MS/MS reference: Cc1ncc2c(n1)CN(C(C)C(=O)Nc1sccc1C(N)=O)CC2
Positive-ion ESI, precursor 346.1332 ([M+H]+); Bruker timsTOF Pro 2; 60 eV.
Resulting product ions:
strong (>30%): 121.076 [C7H9N2+] 133.076 [C8H9N2+] 134.072 [C7H8N3+] 148.088 [C8H10N3+] 149.095 176.119 [C10H14N3+]
medium (5-30%): 107.061 [C6H7N2+] 108.081 118.066 [C8H8N+] 122.073 [C6H8N3+] 122.083 [C7H10N2+] 134.085 [C8H10N2+] 135.093 [C8H11N2+] 146.071 [C8H8N3+] 149.085 174.102 [C10H12N3+]
Collision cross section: 169.2
